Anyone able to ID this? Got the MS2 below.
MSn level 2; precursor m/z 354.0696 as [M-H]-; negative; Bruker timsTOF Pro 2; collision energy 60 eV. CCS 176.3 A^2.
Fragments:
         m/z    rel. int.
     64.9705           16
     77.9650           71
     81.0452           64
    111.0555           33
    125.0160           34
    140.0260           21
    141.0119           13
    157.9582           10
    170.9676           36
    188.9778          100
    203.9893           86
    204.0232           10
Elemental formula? C15H18ClN3O3S. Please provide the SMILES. Cc1c(Cl)cccc1S(=O)(=O)NC1CCOC1c1cnn(C)c1. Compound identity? 3-chloro-2-methyl-N-[(2R,3S)-2-(1-methyl-1H-pyrazol-4-yl)oxolan-3-yl]benzene-1-sulfonamide.
